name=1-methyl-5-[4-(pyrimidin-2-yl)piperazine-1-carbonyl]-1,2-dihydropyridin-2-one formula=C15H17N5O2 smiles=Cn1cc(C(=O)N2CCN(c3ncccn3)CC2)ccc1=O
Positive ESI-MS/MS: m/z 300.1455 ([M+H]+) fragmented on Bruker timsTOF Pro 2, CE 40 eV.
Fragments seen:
BIG PEAKS (>30%) at m/z 136.0396.
MID-SIZE PEAKS (5-30%) at m/z 95.0129 108.0445 138.0536.
SMALL PEAKS (<5%) at m/z 80.0496.
